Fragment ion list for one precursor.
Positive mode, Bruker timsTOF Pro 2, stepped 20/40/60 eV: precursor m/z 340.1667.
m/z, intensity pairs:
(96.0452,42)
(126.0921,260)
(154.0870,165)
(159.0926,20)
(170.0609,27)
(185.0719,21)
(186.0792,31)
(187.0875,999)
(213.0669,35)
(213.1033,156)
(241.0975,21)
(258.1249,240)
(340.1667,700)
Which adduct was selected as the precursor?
[M+H]+
MS2 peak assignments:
258.1249 C14H16N3O2+; 213.1033 C13H13N2O+; 213.0669 C12H9N2O2+; 187.0875 C11H11N2O+; 186.0792 C11H10N2O+; 154.0870 C8H12NO2+; 126.0921 C7H12NO+; 96.0452 C5H6NO+
Annotate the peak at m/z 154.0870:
C8H12NO2+
Based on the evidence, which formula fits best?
C19H21N3O3
How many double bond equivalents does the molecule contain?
11
Substructure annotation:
amide, benzene ring, pyridine
Top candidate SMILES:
CC(NC(=O)C1CCC1)C(=O)Nc1cccc(Oc2ccncc2)c1
